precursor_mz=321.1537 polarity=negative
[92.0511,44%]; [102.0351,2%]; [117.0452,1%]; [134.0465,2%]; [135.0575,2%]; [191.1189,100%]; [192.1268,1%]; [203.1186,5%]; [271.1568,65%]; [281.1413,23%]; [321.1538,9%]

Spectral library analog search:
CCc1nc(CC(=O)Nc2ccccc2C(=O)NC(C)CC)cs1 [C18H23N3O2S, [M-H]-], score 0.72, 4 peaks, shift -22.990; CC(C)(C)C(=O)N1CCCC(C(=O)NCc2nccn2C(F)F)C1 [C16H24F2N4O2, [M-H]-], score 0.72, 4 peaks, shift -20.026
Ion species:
[M-H]-
Formula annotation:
C16H20F2N4O
Exercise: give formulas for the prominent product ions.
281.1413 C16H17N4O-; 271.1568 C15H19N4O-; 203.1186 C12H15N2O-; 191.1189 C11H15N2O-; 92.0511 C6H6N-
Structure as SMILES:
n1ccn(C(F)F)c1CNc1ccc(C(=O)NC(C)(C)C)cc1
MS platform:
Bruker timsTOF Pro 2
CE:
stepped 20/40/60 eV
CCS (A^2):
182.7
